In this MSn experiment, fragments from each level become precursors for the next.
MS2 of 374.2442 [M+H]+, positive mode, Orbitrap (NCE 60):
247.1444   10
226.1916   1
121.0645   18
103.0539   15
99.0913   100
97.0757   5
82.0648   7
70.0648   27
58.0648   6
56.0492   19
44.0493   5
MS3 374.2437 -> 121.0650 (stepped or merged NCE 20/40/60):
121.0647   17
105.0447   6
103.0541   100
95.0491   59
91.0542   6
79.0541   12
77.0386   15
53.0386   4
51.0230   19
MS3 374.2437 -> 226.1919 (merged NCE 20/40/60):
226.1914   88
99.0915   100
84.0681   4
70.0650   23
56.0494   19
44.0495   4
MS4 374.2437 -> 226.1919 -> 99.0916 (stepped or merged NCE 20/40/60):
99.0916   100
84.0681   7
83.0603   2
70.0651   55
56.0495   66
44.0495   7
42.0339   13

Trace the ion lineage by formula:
C21H32N3O3+ -(C13H23N3O2)-> C8H9O+
C21H32N3O3+ -(C9H8O2)-> C12H24N3O+ -(C7H13NO)-> C5H11N2+
Formula: C21H31N3O3
Smiles: O=C(CN1CCN(C(=O)C(O)Cc2ccccc2)CC1)N1CCCCCC1
